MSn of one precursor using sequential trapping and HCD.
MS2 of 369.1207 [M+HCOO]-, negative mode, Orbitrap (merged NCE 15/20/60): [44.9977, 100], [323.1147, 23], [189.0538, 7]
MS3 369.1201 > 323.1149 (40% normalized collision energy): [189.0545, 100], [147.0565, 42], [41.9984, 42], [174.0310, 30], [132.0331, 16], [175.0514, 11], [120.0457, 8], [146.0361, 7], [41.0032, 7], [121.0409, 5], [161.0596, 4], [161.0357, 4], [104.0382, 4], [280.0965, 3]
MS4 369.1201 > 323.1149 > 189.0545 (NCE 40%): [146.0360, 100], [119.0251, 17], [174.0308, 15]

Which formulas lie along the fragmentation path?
C18H17N4O5- -(CH2O2)-> C17H15N4O3- -(C8H8NO)-> C9H7N3O2-
formula: C17H16N4O3
name: N-[(4-carbamoylphenyl)methyl]-3-(furan-3-yl)-1-methyl-1H-pyrazole-4-carboxamide
smiles: Cn1cc(C(=O)NCc2ccc(C(N)=O)cc2)c(-c2ccoc2)n1
